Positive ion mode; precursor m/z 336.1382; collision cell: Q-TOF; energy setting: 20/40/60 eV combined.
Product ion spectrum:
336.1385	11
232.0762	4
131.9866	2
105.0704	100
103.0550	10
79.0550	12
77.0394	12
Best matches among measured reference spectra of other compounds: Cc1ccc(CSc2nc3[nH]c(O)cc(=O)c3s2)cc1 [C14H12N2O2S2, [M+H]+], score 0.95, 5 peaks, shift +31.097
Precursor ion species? [M+H]+
If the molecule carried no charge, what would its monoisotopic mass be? 335.1304
Formulas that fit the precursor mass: C16H21N3O3S (+1.7 ppm), C12H25F3NO2PS (+4.0 ppm), C10H23F2N3O5S (-5.1 ppm), C13H25N3O3S2 (-8.4 ppm); 59 CHNOPSFCl formulas within 10 ppm
Provide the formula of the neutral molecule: C16H21N3O3S
Report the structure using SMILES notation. O=S(=O)(CC1CCCC1)c1nnc(O)n1CCc1ccccc1
